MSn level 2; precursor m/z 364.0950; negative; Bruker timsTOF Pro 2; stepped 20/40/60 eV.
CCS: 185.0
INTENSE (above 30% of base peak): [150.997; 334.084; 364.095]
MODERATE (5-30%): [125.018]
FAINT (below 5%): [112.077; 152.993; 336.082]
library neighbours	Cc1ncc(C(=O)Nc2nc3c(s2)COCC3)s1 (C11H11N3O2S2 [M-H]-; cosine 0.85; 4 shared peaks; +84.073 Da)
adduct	[M-H]-
neutral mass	365.1021
candidate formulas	C14H18F3N3O3S (+0.5 ppm), C13H20ClF4NO4 (+1.6 ppm), C10H20N7O4PS (-3.4 ppm), C23H15N3S (+9.9 ppm); 112 CHNOPSFCl formulas within 10 ppm
formula	C14H18F3N3O3S
groups	urea, morpholine, thiazole, trifluoromethyl
smiles	C1C(C(F)(F)F)OC(C)(C)CN1C(=O)Nc1nc2c(s1)COCC2
